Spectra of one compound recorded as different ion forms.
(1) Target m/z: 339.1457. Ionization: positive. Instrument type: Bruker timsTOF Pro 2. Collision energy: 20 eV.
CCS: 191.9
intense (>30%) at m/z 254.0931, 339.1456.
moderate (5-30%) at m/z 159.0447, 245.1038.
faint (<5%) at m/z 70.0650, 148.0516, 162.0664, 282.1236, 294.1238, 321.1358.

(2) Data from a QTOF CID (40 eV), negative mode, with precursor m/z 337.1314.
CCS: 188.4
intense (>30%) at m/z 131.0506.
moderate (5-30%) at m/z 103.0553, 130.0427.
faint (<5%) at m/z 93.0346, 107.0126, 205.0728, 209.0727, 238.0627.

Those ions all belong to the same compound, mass 338.1384 from 339.1457 as [M+H]+; 338.1387 from 337.1314 as [M-H]-.
1. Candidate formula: C18H18N4O3
2. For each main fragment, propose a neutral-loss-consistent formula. from the [M+H]+ precursor, 294.1238 C17H16N3O2+; 254.0931 C14H12N3O2+; 245.1038 C12H13N4O2+; 159.0447 C10H7O2+; 70.0650 C4H8N+
3. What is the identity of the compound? N-{1-[(cyclopropylcarbamoyl)methyl]-1H-pyrazol-4-yl}-2H-chromene-3-carboxamide
4. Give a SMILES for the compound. O=C(Cn1cc(NC(=O)C2=Cc3ccccc3OC2)cn1)NC1CC1
